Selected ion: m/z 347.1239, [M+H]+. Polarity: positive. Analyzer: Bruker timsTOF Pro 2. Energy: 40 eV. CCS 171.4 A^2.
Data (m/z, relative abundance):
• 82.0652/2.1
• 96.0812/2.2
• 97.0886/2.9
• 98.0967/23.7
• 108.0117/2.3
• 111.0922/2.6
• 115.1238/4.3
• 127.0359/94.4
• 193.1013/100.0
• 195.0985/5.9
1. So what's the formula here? C15H20F2N2O3S
2. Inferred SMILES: CS(=O)(=O)NCC1CCCN(C(=O)Cc2c(F)cccc2F)C1
